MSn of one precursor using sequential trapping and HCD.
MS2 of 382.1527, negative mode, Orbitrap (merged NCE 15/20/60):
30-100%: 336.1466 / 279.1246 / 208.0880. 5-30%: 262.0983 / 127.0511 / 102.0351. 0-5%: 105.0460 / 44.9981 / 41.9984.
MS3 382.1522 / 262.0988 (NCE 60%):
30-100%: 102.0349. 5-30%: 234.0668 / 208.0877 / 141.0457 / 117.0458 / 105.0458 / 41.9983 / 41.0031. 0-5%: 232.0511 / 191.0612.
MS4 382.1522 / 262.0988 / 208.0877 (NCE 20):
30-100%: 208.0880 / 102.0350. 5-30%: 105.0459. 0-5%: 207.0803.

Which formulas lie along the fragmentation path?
C19H20N5O4-, minus C3H8N2O3 gives C16H12N3O-, minus C3H2O gives C13H10N3-
Adduct: [M+HCOO]-
Formula: C18H19N5O2
Smiles: CNC(=O)NCCC(=O)Nc1ccc(-n2ncc3ccccc32)cc1
Name: N-[4-(1H-indazol-1-yl)phenyl]-3-[(methylcarbamoyl)amino]propanamide
